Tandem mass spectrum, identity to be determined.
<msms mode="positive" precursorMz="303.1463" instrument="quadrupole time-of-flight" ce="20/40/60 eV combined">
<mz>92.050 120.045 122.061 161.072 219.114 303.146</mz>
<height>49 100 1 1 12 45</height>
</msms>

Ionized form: [M+H]+
Based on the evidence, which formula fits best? C15H18N4O3
Which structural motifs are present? amide; methoxy; pyridine; pyrrolidine
Predicted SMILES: C1C(OC)CC(c2nc(C)no2)N1C(=O)c1ccc(C)nc1
